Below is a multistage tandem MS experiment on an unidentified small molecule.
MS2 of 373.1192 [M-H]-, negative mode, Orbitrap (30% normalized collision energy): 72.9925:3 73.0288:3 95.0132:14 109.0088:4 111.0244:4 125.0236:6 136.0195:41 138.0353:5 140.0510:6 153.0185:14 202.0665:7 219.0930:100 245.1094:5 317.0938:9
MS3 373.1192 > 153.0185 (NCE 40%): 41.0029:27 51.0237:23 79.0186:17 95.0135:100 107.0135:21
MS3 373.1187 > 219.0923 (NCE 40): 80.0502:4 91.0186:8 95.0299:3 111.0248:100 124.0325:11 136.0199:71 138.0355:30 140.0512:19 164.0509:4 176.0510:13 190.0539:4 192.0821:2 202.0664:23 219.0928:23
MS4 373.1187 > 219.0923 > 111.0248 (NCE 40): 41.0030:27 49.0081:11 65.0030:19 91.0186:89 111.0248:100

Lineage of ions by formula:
C19H18FN2O5- -(C12H13FN2O)-> C7H5O4-
Formula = C19H19FN2O5
Smiles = O=c1cc(CO)oc(CN2CCC(c3noc4cc(F)ccc34)CC2)c1O
